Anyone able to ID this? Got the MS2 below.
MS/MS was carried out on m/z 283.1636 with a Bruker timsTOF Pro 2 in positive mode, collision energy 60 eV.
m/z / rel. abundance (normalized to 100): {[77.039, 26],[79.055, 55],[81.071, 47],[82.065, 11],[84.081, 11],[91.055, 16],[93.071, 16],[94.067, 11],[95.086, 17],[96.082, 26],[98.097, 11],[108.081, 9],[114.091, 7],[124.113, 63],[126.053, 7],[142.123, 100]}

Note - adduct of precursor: [M+H]+
Write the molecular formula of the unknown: C12H21F3N2O2
Substructure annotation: amide, alcohol, tertiary amine, piperidine, trifluoromethyl
Which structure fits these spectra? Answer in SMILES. CN(CC(F)(F)F)C(=O)CN1CCCC(CCO)C1
